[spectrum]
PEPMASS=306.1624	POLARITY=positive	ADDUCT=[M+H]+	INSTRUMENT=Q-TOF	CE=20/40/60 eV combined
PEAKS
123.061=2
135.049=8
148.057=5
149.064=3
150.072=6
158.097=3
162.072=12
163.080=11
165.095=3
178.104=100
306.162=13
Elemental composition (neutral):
C16H20FN3O2
Best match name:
4-[2-(8-fluoro-5-methyl-1,2,3,4-tetrahydroquinolin-1-yl)acetyl]piperazin-2-one
Structure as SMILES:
Cc1ccc(F)c2c1CCCN2CC(=O)N1CCNC(=O)C1
